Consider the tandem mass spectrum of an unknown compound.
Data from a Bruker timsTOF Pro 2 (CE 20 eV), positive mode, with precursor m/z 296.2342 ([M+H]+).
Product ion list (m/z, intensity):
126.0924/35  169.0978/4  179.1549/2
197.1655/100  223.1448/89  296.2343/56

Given [M+H]+, one obtains M = 296.2342 - 1.0073 = 295.2269 Da.
6 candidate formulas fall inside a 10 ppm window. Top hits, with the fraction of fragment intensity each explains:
C9H29N9S +0.9 ppm, 0%
C16H29N3O2 +3.2 ppm, 85%
C11H30ClN7 +6.1 ppm, 0%
C9H26FN9O +8.4 ppm, 1%
Fragment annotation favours C16H29N3O2, with a +3.2 ppm error and RDBE of 4.
Annotated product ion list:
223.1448 C12H19N2O2+, loss of C4H11N
197.1655 C11H21N2O+, loss of C5H9NO
169.0978 C8H13N2O2+, loss of C8H17N
126.0924 C7H12NO+, loss of C9H18N2O
Fragment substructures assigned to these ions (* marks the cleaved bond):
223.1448 *C(=O)N1CCCC(CC(=O)NCC2CC2)C1
197.1655 *CC1CCCN(C(=O)NCC(C)C)C1
Conclusion: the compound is CC(C)CNC(=O)N1CCCC(CC(=O)NCC2CC2)C1, formula C16H29N3O2.
